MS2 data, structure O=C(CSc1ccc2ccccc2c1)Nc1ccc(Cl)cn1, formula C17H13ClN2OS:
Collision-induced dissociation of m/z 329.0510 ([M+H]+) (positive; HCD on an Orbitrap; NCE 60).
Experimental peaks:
medium, 5 to 30%:
44.979 [CHS+], 93.044 [C5H5N2+], 128.013, 129.070 [C10H9+], 130.005, 141.021 [C6H6ClN2+], 169.016 [C7H6ClN2O+]
large, over 30%:
129.021 [C5H6ClN2+], 173.042 [C11H9S+]
